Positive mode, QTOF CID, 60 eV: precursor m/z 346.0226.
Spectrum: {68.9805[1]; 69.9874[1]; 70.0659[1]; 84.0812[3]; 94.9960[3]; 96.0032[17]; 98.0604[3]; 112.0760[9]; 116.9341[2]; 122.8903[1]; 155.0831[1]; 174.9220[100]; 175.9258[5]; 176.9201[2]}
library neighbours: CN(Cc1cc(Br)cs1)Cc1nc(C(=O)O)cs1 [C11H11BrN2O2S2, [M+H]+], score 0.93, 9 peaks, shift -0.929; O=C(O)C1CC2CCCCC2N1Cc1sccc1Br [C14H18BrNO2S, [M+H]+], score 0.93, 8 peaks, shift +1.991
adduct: [M+H]+
formula: C12H16BrN3O2S
precursor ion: C12H17BrN3O2S+
rdbe: 6
smiles: CN1CC(NC(=O)NCc2ccsc2Br)CCC1=O
